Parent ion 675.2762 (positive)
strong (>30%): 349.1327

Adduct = [2M+Na]+
Formula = C19H19FN2O2
Instrument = Bruker timsTOF Pro 2
Collision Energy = 20 eV
Ccs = 256.5
